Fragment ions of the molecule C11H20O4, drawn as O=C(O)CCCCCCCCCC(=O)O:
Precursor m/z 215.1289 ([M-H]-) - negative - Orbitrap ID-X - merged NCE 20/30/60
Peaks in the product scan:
mass: 153.1280, 197.1177, 215.1281
RelativeIntensity: 49, 50, 100
